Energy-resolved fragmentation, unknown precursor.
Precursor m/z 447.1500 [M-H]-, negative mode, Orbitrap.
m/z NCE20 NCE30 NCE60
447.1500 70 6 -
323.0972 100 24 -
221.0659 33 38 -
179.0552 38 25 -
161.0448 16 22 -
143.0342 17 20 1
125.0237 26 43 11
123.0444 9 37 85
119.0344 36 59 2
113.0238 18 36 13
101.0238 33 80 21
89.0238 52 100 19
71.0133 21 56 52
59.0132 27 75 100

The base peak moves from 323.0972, C12H19O10-, at the lowest energy to 59.0132, C2H3O2-, at the highest.
fragments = 323.0972 C12H19O10-, 221.0659 C8H13O7-, 179.0552 C6H11O6-, 161.0448 C6H9O5-, 143.0342 C6H7O4-, 125.0237 C6H5O3-, 123.0444 C7H7O2-, 119.0344 C4H7O4-
formula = C19H28O12
class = Organooxygen compounds
smiles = Cc1cc(O)cc(OC2OC(COC3OC(CO)C(O)C(O)C3O)C(O)C(O)C2O)c1
name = Orcinol gentiobioside
main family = Hypoxidaceae
